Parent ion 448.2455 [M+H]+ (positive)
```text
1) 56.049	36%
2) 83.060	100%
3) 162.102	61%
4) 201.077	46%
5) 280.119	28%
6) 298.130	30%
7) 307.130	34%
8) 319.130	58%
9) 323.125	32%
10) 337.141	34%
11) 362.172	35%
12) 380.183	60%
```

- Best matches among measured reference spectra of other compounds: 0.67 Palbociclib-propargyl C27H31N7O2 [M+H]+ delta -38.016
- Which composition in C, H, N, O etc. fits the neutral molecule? C24H29N7O2
- Chemical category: Diazinanes / Piperazines
- Which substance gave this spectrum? Palbociclib
- Compound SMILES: C1CCC(n2c(=O)c(C(C)=O)c(C)c3cnc(Nc4ccc(N5CCNCC5)cn4)nc32)C1
- Which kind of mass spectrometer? Orbitrap ID-X
- Energy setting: NCE 60%
